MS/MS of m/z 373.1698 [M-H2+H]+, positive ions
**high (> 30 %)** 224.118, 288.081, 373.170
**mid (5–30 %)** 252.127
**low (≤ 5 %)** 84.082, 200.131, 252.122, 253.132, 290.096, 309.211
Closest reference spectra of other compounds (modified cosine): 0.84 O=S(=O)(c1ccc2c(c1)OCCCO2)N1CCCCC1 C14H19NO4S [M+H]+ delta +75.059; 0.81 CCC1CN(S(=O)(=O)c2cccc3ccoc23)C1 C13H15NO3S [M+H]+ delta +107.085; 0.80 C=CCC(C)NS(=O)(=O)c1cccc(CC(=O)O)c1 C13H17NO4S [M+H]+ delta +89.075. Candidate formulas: C19H26N4O2S (+1.4 ppm), C16H28Cl2N6 (+7.8 ppm), C16H27ClF4N2O (+9.0 ppm); 78 CHNOPSFCl formulas within 10 ppm. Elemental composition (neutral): C19H26N4O2S. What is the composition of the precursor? C19H25N4O2S+. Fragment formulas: 288.081 C14H14N3O2S+; 252.127 C13H20N2OS+; 224.118 C14H14N3+; 84.082 C5H10N+. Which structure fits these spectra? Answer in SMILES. c1(S(=O)(=O)N2CCCCC2)ccc2c(c1)CCN2Cc1cc(C)nn1C. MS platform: Bruker timsTOF Pro 2. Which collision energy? 20 eV. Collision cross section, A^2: 200.6.
